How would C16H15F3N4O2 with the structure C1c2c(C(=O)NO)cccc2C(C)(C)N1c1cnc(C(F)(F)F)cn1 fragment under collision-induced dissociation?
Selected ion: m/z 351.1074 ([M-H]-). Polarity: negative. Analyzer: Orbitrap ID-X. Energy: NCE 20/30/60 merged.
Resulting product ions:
tall [> 30 %]	162.028; 333.095; 351.105; 280.106; 202.059; 318.072
medium [5–30 %]	120.045; 161.033; 307.117; 265.082; 160.013
short [≤ 5 %]	41.998; 171.069; 102.035
